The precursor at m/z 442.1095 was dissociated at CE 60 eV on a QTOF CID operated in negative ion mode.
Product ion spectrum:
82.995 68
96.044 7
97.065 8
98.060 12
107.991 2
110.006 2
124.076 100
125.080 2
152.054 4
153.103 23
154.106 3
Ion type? [M+HCOO]-
Theoretical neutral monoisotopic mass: 397.1130
Precursor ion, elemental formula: C18H24N3O6S2-
Q: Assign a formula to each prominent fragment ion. 153.103 C8H13N2O-; 124.076 C7H10NO-; 82.995 C4H3S-
Annotation, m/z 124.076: C7H10NO-
Seeing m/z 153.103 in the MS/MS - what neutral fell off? C10H11NO5S2
So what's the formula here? C17H23N3O4S2
Unsaturation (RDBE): 8
Which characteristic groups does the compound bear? amide, urea, thiophene
Structure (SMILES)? CC1CC(NC(=O)N2CC(NC(=O)C3CCC3)C2)c2ccsc2S1(=O)=O
